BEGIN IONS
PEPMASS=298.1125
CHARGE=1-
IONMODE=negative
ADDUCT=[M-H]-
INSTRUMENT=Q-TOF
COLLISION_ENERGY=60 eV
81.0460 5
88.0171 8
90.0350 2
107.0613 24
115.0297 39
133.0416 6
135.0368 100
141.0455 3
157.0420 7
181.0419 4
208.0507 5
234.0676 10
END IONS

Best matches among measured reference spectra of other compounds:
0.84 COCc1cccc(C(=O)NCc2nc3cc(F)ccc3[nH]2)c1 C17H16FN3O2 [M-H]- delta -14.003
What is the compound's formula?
C15H14FN5O
Which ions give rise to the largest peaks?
234.0676 C14H8N3O-, 135.0368 C7H4FN2-, 133.0416 C7H5N2O-, 115.0297 C7H3N2-, 107.0613 C6H7N2-
In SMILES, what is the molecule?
N#Cc1ccc(N2CCC(c3cc(O)nc(N)n3)C2)c(F)c1
